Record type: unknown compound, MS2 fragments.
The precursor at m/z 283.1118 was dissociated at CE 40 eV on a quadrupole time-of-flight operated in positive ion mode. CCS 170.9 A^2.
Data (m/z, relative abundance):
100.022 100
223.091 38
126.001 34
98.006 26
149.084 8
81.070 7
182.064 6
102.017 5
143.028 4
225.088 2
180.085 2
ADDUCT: [M+H]+
FORMULA: C13H18N2O3S
GROUPS: ester; amide; methoxy; thiazole
SMILES: COC(=O)C1(NC(=O)c2cnc(C)s2)CCCCC1
